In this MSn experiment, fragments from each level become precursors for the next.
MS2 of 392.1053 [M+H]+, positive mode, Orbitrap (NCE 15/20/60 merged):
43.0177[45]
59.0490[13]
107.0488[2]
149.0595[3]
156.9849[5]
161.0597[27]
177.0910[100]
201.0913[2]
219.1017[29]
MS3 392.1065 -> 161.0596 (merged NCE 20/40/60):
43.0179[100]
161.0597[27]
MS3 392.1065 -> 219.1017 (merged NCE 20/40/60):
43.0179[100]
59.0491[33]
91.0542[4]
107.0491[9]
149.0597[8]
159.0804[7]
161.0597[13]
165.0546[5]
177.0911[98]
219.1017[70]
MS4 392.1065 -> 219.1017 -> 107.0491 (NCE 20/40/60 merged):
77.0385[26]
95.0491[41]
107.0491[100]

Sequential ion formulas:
C20H20ClFNO4+ -(C10H11ClFNO2)-> C10H9O2+
C20H20ClFNO4+ -(C7H5ClFNO)-> C13H15O3+ -(C6H8O2)-> C7H7O+
{"formula": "C20H19ClFNO4", "smiles": "CC(=O)c1ccc2c(c1)C(NC(=O)c1ccc(F)c(Cl)c1)C(O)C(C)(C)O2", "name": "Tonabersat"}
